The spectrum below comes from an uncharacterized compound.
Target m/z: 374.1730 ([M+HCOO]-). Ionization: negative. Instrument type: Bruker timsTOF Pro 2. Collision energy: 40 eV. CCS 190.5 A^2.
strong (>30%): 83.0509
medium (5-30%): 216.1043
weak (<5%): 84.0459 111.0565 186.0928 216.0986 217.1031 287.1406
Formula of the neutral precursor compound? C18H23N3O3. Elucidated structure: Cc1onc(C)c1NC(=O)NC(c1ccccc1)C1(CO)CCC1.
